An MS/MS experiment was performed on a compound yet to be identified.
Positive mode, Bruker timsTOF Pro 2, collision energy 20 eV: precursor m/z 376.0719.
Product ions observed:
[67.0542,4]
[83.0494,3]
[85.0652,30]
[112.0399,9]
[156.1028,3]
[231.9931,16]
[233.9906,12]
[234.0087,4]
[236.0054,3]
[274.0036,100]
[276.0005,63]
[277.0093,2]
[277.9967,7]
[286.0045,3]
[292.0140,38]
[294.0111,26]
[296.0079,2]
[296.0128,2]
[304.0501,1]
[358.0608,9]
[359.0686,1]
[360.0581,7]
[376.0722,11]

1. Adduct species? [M+H]+
2. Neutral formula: C16H19Cl2NO5
3. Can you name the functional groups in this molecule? carboxylic acid; amide; benzene ring; aryl chloride
4. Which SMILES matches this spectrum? O=C(O)CCN(C(=O)COc1cc(Cl)ccc1Cl)C1CCOCC1
